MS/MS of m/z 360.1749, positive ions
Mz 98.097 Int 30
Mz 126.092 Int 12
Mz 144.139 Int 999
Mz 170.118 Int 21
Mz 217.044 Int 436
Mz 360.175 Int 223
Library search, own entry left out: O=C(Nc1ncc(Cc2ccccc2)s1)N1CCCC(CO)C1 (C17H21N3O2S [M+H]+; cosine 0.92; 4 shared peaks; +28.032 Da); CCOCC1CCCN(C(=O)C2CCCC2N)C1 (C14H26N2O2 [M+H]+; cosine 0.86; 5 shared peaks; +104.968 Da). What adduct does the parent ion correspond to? [M+H]+. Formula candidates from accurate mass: C15H28ClF2NO4 (+0.4 ppm), C19H25N3O2S (+2.4 ppm), C10H25N5O9 (+6.7 ppm); 64 CHNOPSFCl formulas within 10 ppm. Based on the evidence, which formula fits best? C19H25N3O2S. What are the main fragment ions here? 217.044 C11H9N2OS+; 144.139 C8H18NO+; 98.097 C6H12N+. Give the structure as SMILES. CCOCC1CCCN(C(=O)Nc2ncc(Cc3ccccc3)s2)C1. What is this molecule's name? N-(5-benzyl-1,3-thiazol-2-yl)-3-(ethoxymethyl)piperidine-1-carboxamide. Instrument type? Bruker timsTOF Pro 2. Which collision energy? 20 eV. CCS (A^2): 186.2.
